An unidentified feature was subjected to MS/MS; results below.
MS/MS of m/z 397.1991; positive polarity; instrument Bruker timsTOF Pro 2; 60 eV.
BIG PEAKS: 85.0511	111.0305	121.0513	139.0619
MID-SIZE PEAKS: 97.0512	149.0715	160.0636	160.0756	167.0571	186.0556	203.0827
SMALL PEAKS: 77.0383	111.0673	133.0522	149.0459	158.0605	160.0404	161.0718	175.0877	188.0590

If [M+H]+ is correct, the neutral compound is 397.1991 - 1.0073 = 396.1918 Da.
Formula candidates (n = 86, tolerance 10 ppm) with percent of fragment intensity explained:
C17H25FN6O4 -0.8 ppm, 100%
C18H29N4O4P -2.1 ppm, 100%
C20H24N6O3 +2.1 ppm, 100%
C15H25ClN10O +4.3 ppm, 100%
Tie-break: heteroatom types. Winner C20H24N6O3 (+2.1 ppm, RDBE 12); runner-up C17H25FN6O4 needs more element kinds.
Working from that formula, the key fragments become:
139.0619 C5H7N4O+, loss of C15H18N2O2
121.0513 C5H5N4+, loss of C15H20N2O3
111.0305 C3H3N4O+, loss of C17H22N2O2
97.0512 C3H5N4+, loss of C17H20N2O3
85.0511 C2H5N4+, loss of C18H20N2O3
Candidate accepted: C(CC(=O)Nc1ncn(C2CCCCC2)n1)c1nc(-c2ccc(OC)cc2)no1, C20H24N6O3.
